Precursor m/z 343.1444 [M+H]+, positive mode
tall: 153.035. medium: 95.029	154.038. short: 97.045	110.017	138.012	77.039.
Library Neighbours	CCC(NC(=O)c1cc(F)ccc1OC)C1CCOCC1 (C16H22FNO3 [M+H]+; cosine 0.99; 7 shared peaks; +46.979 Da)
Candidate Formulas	C14H20ClFN6O (0.0 ppm), C19H19FN2O3 (-2.5 ppm), C13H24ClFN2O5 (+3.9 ppm), C11H26N4O4S2 (-7.1 ppm); 66 CHNOPSFCl formulas within 10 ppm
Formula	C19H19FN2O3
Precursor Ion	C19H20FN2O3+
Smiles	COc1ccc(F)cc1C(=O)N1CCC(C(N)=O)(c2ccccc2)C1
Instrument	Bruker timsTOF Pro 2
Collision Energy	40 eV
Ccs	177.8
